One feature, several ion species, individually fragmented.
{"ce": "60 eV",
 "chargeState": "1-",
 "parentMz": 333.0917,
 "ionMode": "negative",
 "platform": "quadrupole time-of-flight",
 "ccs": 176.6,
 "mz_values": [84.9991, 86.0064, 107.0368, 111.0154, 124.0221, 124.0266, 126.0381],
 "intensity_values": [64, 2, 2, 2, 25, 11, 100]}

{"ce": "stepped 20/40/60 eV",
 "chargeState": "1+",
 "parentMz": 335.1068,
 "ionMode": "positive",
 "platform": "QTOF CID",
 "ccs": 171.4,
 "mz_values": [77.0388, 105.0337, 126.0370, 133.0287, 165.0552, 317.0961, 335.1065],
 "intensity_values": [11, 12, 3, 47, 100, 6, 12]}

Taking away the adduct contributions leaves 334.0990 from 333.0917 as [M-H]-, 334.0995 from 335.1068 as [M+H]+.
{"formula": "C16H18N2O4S", "fragments": "from the [M-H]- precursor, 126.0381 C6H8NS-; 124.0221 C6H6NS-; 84.9991 C3H3NS-", "smiles": "CCc1nc(CC(=O)NCc2ccc(OC)c(C(=O)O)c2)cs1"}
